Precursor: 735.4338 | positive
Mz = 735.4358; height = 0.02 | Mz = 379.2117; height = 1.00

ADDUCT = [2M+Na]+
FORMULA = C20H28N4O2
INSTRUMENT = Bruker timsTOF Pro 2
COLLISION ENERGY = 20 eV
CCS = 276.7
